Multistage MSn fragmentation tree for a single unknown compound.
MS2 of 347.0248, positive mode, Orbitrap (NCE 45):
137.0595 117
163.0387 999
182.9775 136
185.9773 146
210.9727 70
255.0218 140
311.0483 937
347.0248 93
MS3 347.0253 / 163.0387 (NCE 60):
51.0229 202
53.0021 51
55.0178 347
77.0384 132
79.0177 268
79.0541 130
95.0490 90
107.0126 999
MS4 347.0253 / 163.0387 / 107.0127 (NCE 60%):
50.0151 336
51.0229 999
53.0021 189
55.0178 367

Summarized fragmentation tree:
C16H12ClN2O3S+, minus C7H5ClN2S gives C9H7O3+, minus C3H4O gives C6H3O2+
{"adduct": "[M+H]+", "formula": "C16H11ClN2O3S", "smiles": "c1(Cl)ccc(NC(=O)c2ccc3c(c2)OCCO3)c2scnc12", "name": "N-(4-chloro-1,3-benzothiazol-7-yl)-2,3-dihydro-1,4-benzodioxine-6-carboxamide"}
